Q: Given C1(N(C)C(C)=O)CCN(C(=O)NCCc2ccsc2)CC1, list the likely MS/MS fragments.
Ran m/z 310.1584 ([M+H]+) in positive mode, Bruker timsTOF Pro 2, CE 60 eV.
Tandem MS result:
[65.0386,3] <C5H5+>; [67.0536,14] <C5H7+>; [70.0648,53] <C4H8N+>; [74.0597,20] <C3H8NO+>; [77.0383,5]; [82.0649,32] <C5H8N+>; [84.0805,70] <C5H10N+>; [96.0800,2] <C6H10N+>; [98.0968,3] <C6H12N+>; [111.0267,23] <C6H7S+>; [113.0713,100] <C5H9N2O+>; [141.1024,10] <C7H13N2O+>
Ion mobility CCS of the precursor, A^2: 168.3
